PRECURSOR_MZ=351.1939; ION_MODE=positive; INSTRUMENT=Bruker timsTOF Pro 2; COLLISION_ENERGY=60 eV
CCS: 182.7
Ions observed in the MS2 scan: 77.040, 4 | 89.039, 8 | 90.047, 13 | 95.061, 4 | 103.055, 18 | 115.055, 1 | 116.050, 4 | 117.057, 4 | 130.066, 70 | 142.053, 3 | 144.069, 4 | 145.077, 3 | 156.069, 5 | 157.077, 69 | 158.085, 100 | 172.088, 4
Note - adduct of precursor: [M+H]+
What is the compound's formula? C19H22N6O
Chemical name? (5R,6R)-5-({[4-(1H-imidazol-1-yl)phenyl]methyl}amino)-6-(1-methyl-1H-pyrazol-5-yl)piperidin-2-one
Identify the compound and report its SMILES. Cn1nccc1C1NC(=O)CCC1NCc1ccc(-n2ccnc2)cc1
